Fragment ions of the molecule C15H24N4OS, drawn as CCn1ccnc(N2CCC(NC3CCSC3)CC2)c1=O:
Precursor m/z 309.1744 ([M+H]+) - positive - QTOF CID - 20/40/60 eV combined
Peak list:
MZ <- c(69.045, 87.026, 97.040, 124.051, 125.071, 150.067, 152.082, 161.071, 162.067, 178.098, 206.129, 309.174)
relInt <- c(0.04, 0.04, 0.10, 0.23, 0.04, 0.15, 0.89, 0.03, 0.04, 0.28, 1.00, 0.70)
annotation <- c("C3H5N2+", "C4H7S+", "C4H5N2O+", "C5H6N3O+", "C6H9N2O+", "C7H8N3O+", "C7H10N3O+", "C9H9N2O+", "C8H8N3O+", "C9H12N3O+", "C11H16N3O+", "C15H25N4OS+")
CCS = 170.7
